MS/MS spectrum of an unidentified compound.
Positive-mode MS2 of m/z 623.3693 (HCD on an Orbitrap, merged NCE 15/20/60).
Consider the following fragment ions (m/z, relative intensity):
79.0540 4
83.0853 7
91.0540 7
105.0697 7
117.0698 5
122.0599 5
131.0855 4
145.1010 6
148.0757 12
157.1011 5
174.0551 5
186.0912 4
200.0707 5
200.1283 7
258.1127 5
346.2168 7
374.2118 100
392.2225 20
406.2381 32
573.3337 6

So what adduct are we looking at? [M+H]+
Monoisotopic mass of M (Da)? 622.3618
What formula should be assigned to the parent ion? C36H51N2O7+
Can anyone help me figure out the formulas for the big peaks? 406.2381 C26H32NO3+; 392.2225 C25H30NO3+; 374.2118 C25H28NO2+
Fragment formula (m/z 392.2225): C25H30NO3+
Which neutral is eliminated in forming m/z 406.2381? C10H19NO4
Key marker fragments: 91.0540 = benzyl/tropylium
What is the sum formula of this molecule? C36H50N2O7
Degrees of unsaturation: 13
Likely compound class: Phenylpropanoids and polyketides / Macrolactams
Which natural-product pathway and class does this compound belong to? Polyketides; Macrolides; Ansa macrolides
Substructures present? ester, amide, lactam, phenol, alcohol, methoxy, benzene ring
Q: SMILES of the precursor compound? COC1C=CC=CC=CCC(OC(=O)C(C)NC(=O)C2CCCCC2)C(C)C(O)C(C)=CCCc2cc(O)cc(c2)NC(=O)C1
Compound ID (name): Trienomycin A
